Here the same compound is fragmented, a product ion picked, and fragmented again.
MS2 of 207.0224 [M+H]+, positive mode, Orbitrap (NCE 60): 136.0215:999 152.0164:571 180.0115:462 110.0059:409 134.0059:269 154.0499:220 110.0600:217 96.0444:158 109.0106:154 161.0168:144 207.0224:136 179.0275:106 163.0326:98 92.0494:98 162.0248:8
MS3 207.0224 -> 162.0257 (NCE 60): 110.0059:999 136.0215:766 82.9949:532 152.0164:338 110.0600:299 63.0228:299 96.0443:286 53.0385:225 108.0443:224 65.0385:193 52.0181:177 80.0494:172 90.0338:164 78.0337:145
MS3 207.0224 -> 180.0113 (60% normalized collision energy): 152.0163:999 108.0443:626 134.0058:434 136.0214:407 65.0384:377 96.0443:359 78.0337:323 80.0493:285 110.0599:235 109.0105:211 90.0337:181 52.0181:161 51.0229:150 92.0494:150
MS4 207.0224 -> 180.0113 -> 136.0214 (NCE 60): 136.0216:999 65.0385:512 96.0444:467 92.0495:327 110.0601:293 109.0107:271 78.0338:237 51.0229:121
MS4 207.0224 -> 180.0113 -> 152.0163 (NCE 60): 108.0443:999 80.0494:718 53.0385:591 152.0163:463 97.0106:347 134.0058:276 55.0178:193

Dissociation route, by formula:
C9H7N2O2S+ -(CHO2)-> C8H6N2S+
C9H7N2O2S+ -(CHN)-> C8H6NO2S+ -(CO2)-> C7H6NS+
C9H7N2O2S+ -(CHN)-> C8H6NO2S+ -(CO)-> C7H6NOS+
Formula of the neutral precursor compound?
C9H6N2O2S
Resolved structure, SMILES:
O=C(O)c1ccc(-c2cscn2)nc1
